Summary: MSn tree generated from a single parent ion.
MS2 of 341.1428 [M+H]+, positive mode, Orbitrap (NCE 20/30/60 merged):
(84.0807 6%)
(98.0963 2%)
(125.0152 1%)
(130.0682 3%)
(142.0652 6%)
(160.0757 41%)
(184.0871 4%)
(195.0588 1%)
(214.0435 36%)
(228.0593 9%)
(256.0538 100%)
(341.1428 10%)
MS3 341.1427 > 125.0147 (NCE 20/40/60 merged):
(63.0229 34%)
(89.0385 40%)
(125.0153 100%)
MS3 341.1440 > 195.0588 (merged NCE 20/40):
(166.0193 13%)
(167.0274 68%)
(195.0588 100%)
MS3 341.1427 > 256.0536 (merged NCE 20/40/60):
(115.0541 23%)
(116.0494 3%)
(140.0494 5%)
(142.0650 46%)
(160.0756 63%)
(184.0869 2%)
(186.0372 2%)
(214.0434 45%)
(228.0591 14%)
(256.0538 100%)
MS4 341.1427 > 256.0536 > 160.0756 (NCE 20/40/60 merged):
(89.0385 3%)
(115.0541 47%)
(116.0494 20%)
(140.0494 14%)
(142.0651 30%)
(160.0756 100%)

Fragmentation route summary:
C18H21N4OS+ -(C5H11N)-> C13H10N3OS+
1. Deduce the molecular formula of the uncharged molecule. C18H20N4OS
2. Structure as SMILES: Cc1cc2nnc(SCC(=O)N3CCCCC3)n2c2ccccc12
